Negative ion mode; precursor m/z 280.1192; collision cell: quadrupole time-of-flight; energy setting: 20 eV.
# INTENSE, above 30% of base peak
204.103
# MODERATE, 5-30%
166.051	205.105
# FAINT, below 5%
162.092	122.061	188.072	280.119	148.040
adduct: [M-H]-
formula: C14H19NO5
smiles: COC(C)(C)CC(=O)N1CCc2occc2C1C(=O)O
name: 5-(3-methoxy-3-methylbutanoyl)-4H,5H,6H,7H-furo[3,2-c]pyridine-4-carboxylic acid
